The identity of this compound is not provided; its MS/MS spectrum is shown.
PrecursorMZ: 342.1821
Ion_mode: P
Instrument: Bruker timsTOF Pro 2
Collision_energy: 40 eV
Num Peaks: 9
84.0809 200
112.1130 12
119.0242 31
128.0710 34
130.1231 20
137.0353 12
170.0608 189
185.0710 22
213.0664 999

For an [M+H]+ ion, the uncharged species has mass 342.1821 - 1.0073 = 341.1748 Da.
There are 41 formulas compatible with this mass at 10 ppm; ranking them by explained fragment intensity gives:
C19H23N3O3 +2.6 ppm, 100%
C10H25FN7O3P +2.3 ppm, 97%
C9H21F2N9O3 +3.8 ppm, 97%
Fragment-based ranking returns C19H23N3O3; error = +2.6 ppm, RDBE = 10.
Diagnostic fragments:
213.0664 C12H9N2O2+, loss of C7H15NO
170.0608 C11H8NO+, loss of C8H16N2O2
128.0710 C6H10NO2+, loss of C13H14N2O
119.0242 C6H3N2O+, loss of C13H21NO2
84.0809 C5H10N+, loss of C14H14N2O3; tetrahydropyridinium (piperidine type)
Interpreted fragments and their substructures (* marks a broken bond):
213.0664 *C(=O)Nc1cccc(Oc2ccccc2)n1
170.0608 *c1cccc(Oc2ccccc2)n1
128.0710 *OC1CCN(C(*)=O)CC1
119.0242 *C(=O)Nc1cccc(*)n1
Here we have 4-ethoxy-N-(6-phenoxypyridin-2-yl)piperidine-1-carboxamide, C19H23N3O3, whose SMILES is CCOC1CCN(C(=O)Nc2cccc(Oc3ccccc3)n2)CC1.
